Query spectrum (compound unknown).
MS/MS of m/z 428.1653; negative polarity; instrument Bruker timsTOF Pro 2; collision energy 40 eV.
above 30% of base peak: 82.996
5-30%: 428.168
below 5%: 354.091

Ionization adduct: [M-H]-
Which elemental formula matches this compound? C22H27N3O4S
Molecule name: 2-methylpropyl 4-[2-(thiophene-2-amido)benzoyl]-1,4-diazepane-1-carboxylate
Putative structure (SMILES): CC(C)COC(=O)N1CCCN(C(=O)c2ccccc2NC(=O)c2cccs2)CC1
